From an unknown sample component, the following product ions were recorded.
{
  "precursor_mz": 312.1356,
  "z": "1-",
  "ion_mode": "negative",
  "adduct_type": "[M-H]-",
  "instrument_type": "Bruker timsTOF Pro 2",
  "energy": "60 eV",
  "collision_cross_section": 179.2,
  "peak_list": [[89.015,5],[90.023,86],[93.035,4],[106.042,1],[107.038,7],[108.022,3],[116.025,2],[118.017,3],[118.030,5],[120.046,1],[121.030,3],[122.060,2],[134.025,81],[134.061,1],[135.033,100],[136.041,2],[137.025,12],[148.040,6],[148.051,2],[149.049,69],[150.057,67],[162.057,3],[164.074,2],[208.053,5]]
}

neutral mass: 313.1426
precursor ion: C17H18N3O3-
formula: C17H19N3O3
rdbe: 10
groups: amide; methoxy; nitrile; benzene ring
smiles: CCOc1ccc(CN(C)C(=O)c2cc(C#N)c[nH]2)cc1OC
